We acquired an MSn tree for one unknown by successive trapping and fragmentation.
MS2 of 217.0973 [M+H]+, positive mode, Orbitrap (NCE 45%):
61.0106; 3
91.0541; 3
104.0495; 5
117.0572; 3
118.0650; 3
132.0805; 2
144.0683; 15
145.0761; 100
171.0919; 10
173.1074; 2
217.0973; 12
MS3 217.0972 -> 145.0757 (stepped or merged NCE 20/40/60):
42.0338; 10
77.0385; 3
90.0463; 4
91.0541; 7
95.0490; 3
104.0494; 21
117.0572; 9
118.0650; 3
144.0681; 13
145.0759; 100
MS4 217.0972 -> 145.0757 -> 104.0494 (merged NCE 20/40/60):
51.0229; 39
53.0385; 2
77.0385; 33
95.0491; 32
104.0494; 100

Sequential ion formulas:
C12H13N2O2+ -(C3H4O2)-> C9H9N2+ -(C2H3N)-> C7H6N+
formula	C12H12N2O2
smiles	CC(C(=O)O)n1ccnc1-c1ccccc1
name	2-(2-phenyl-1H-imidazol-1-yl)propanoic acid
